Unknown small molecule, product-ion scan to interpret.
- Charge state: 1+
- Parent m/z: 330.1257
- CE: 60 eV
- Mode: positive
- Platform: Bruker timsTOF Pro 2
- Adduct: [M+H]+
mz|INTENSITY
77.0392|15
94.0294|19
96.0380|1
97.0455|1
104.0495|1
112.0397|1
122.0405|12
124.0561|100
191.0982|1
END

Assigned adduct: [M+H]+. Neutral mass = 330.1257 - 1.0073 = 329.1184 Da.
Formula: C17H16FN3O3, +2.6 ppm, RDBE 11 (one of 56 candidates at 10 ppm).
Fragment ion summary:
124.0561 C7H7FN+, loss of C10H10N2O3
122.0405 C7H5FN+, loss of C10H12N2O3
Interpreted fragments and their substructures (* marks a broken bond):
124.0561 *CN(*)c1ccccc1F
122.0405 *CN(*)c1ccccc1F
Assigned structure CN(C(=O)c1ncccc1O)C1CCN(c2ccccc2F)C1=O; molecular formula C17H16FN3O3.
